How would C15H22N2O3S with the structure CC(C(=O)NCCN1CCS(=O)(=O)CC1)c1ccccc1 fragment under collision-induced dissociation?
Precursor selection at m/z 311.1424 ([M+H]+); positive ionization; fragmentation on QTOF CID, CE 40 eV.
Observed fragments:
77.040 = 26 | 79.055 = 26 | 103.055 = 35 | 105.071 = 940 | 161.084 = 46 | 162.059 = 113 | 176.108 = 1000
CCS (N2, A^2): 175.7
